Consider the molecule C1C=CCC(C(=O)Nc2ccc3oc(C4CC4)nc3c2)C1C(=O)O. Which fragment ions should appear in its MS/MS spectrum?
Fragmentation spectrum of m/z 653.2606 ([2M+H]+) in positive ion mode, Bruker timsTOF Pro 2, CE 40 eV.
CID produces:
175.087	5 <C10H11N2O+>
291.114	3 <C18H15N2O2+>
309.124	15 <C18H17N2O3+>
327.135	100 <C18H19N2O4+>
Collision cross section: 245.5
